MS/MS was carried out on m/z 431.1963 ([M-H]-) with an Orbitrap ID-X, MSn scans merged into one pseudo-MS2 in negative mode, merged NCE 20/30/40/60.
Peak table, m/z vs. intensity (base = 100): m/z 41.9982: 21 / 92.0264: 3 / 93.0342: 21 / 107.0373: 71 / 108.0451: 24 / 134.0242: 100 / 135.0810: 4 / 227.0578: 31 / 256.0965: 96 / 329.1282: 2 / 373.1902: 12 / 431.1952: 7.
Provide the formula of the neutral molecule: C26H28N2O4. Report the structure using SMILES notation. CCOc1ccccc1NC(=O)c1ccc(OCC(=O)Nc2ccccc2C(C)C)cc1.
